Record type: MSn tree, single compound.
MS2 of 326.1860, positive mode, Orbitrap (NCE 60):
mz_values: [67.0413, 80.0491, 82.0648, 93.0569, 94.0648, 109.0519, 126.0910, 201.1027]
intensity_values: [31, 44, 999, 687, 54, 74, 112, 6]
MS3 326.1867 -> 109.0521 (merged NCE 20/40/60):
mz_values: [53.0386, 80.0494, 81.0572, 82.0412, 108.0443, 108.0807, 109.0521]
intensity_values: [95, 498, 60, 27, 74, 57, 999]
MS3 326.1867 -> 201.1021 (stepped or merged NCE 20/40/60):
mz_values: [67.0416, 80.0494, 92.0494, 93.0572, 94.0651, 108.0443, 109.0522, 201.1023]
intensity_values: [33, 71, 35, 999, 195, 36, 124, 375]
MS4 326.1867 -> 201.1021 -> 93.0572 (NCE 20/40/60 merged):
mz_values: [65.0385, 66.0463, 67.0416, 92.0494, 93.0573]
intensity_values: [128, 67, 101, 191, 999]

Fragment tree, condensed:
C19H24N3O2+ -(C13H17N2O)-> C6H7NO+
C19H24N3O2+ -(C7H11NO)-> C12H13N2O+ -(C6H6NO)-> C6H7N+
adduct	[M+H]+
formula	C19H23N3O2
smiles	O=C(CCC1CCNC1)Nc1ccc(OCc2ccncc2)cc1
